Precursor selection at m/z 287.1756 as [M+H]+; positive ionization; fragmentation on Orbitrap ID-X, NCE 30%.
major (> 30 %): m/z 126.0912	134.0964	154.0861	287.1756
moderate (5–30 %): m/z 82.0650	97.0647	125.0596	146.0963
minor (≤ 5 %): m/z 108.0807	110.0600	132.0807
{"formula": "C17H22N2O2", "groups": "amide, secondary amine, benzene ring, pyrrolidine", "smiles": "O=C(N1CCc2ccccc2C1)C12CNCC1CCOC2"}
